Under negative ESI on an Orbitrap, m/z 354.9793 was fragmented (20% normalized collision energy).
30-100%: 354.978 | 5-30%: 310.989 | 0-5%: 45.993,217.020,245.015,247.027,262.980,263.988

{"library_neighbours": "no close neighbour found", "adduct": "[M-H]-", "formula": "C13H9ClN2O6S", "fragments": "310.989 C12H8ClN2O4S-; 45.993 NO2-", "neutral_losses": "CO2 (carbon dioxide) to 310.989", "class": "Benzenoids > Benzene and substituted derivatives > Sulfanilides", "groups": "carboxylic acid, aniline nitrogen, nitro, sulfonamide, benzene ring, aryl chloride", "smiles": "O=C(O)c1ccccc1NS(=O)(=O)c1ccc(Cl)c([N+](=O)[O-])c1"}
